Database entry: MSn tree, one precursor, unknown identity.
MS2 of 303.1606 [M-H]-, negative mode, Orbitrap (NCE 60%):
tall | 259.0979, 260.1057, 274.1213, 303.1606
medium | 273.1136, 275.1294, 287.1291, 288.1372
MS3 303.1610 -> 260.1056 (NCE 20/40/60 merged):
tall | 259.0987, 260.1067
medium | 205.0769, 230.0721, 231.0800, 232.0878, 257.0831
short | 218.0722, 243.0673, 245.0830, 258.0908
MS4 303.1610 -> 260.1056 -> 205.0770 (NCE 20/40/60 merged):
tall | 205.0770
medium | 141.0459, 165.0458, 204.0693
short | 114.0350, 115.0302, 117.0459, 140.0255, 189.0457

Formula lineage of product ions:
C19H19N4- -(C3H7)-> C16H12N4-
{"formula": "C19H20N4", "smiles": "CCCc1nc2c(C)cc(-c3nc4ccccc4n3C)cc2[nH]1"}
